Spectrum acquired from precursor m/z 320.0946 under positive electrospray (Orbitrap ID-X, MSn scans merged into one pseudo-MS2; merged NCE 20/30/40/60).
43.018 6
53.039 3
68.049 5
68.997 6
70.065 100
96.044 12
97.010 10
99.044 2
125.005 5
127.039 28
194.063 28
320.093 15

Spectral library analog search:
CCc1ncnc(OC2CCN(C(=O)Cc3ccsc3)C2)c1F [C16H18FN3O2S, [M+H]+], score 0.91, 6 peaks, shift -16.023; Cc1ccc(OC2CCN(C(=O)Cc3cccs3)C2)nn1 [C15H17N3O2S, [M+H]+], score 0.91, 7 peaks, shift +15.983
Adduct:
[M+H]+
Provide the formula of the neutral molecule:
C16H17NO4S
Deduced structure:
Cc1cc(OC2CCN(C(=O)Cc3cccs3)C2)cc(=O)o1
